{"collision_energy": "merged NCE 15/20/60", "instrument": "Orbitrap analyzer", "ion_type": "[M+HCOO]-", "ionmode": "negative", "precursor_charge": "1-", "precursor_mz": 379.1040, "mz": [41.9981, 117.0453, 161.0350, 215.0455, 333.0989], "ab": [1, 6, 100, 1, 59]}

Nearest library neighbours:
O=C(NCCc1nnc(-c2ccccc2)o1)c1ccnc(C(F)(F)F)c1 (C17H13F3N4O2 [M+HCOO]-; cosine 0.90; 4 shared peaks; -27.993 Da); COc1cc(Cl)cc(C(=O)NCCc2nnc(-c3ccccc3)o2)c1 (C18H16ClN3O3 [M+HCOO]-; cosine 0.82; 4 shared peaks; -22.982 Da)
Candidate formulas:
C16H16F2N4S (-1.7 ppm), C15H20F2O4S (+2.3 ppm), C18H14N4O3 (-2.4 ppm), C12H25Cl2FN2OS (+2.8 ppm); 41 CHNOPSFCl formulas within 5 ppm
Empirical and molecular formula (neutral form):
C18H14N4O3
Functional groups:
imide; nitrile; urea; benzene ring
Propose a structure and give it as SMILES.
c1(C(C)NC(=O)Nc2ccc3c(c2)C(=O)NC3=O)ccc(C#N)cc1
